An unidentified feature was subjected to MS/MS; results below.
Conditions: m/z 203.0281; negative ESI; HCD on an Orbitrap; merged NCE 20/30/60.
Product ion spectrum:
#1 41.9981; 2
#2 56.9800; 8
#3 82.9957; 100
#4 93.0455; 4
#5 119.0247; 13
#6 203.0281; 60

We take [M-H]-, so the intact neutral weighs 203.0281 + 1.0073 = 204.0354 Da.
8 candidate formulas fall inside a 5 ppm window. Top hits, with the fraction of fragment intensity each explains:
C10H8N2OS -1.8 ppm, 100%
C4H7F3N2O4 -2.0 ppm, 80%
C7H6F2N2O3 +3.6 ppm, 94%
C5H8F4N2S +4.6 ppm, 85%
C10H8N2OS is favoured by the fragmentation data (-1.8 ppm; RDBE 8).
Assigned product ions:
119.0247 C6H3N2O-, loss of C4H4S
93.0455 C5H5N2-, loss of C5H2OS
82.9957 C4H3S-, loss of C6H4N2O
Substructure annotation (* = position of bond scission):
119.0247 *C(=O)Nc1cccnc1
93.0455 *Nc1cccnc1
82.9957 *c1cccs1
Assign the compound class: Thiophene carboxylic acids and derivatives
So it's O=C(Nc1cccnc1)c1cccs1, which fits C10H8N2OS.
